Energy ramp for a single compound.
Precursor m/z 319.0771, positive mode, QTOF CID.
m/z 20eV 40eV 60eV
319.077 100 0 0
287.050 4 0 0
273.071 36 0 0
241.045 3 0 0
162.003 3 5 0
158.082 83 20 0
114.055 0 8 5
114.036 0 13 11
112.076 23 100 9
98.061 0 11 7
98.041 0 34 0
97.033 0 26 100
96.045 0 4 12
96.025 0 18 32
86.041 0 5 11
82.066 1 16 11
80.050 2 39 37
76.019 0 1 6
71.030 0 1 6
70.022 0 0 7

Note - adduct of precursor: [M+H]+
Which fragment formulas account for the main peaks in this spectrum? 273.071 C11H14FN2O3S+; 158.082 C7H12NO3+; 112.076 C6H10NO+; 98.061 C5H8NO+; 98.041 C5H5FN+; 96.025 C5H3FN+; 82.066 C5H8N+
Suggest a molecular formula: C12H15FN2O5S
Structure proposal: COCC1(C(=O)O)CCCN1S(=O)(=O)c1cncc(F)c1
